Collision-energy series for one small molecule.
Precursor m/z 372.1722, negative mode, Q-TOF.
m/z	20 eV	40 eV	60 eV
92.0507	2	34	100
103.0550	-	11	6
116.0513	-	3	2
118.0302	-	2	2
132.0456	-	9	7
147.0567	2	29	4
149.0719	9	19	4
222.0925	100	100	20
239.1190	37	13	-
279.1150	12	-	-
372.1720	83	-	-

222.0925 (C15H12NO-) is most intense at low collision energy but is overtaken by 92.0507 (C6H6N-) at high collision energy.
adduct: [M-H]-
fragments: 279.1150 C17H15N2O2-; 239.1190 C15H15N2O-; 222.0925 C15H12NO-; 149.0719 C8H9N2O-; 147.0567 C8H7N2O-; 103.0550 C8H7-; 92.0507 C6H6N-
formula: C23H23N3O2
smiles: O=C(CCc1ccccn1)NC(Cc1ccccc1)C(=O)Nc1ccccc1
